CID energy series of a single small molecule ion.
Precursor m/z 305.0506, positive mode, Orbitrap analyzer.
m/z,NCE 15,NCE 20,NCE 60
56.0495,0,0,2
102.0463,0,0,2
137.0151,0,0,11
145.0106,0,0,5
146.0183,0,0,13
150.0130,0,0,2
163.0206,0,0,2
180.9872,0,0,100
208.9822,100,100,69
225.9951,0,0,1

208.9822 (C10H6ClOS+) is most intense at low collision energy but is overtaken by 180.9872 (C9H6ClS+) at high collision energy.
{"adduct": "[M+H]+", "fragments": "208.9822 C10H6ClOS+; 180.9872 C9H6ClS+; 146.0183 C9H6S+", "formula": "C15H13ClN2OS", "smiles": "c1(C)cc(C)n(C(=O)c2sc3cc(C)ccc3c2Cl)n1", "name": "(3-chloro-6-methyl-1-benzothiophen-2-yl)(3,5-dimethyl-1H-pyrazol-1-yl)methanone"}
